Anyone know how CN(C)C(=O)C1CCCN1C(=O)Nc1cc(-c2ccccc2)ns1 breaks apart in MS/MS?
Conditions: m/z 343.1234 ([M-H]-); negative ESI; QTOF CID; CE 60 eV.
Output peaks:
65.9977 12% C3NO-
81.9739 4% C3NS-
135.0575 4% C7H7N2O-
160.0233 2% C9H6NS-
175.0334 100% C9H7N2S-
199.0335 34%
201.0121 59% C10H5N2OS-
227.0287 15% C12H7N2OS-
242.0377 6% C12H8N3OS-
270.0332 12% C13H8N3O2S-
270.0691 10% C14H12N3OS-
